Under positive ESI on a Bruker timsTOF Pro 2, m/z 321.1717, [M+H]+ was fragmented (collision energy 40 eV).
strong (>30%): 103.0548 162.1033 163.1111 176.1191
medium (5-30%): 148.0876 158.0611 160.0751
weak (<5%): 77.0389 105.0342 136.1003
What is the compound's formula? C19H20N4O
Inferred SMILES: CCc1ncc2c(n1)CN(Cc1ncc(-c3ccccc3)o1)CC2
